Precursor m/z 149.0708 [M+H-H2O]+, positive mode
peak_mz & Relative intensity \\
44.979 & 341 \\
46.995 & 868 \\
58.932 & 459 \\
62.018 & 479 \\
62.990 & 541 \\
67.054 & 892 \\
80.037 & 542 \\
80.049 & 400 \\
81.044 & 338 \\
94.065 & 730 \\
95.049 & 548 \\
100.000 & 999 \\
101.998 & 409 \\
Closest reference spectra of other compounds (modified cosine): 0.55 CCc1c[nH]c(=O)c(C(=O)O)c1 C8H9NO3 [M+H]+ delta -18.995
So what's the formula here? C8H10N2O2
Assigned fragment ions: 81.044 C4H5N2+; 80.037 C4H4N2+
SMILES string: O=C(O)c1ncn2c1CCCC2
Give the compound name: 5H,6H,7H,8H-imidazo[1,5-a]pyridine-1-carboxylic acid
MS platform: Orbitrap ID-X
Energy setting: NCE 60
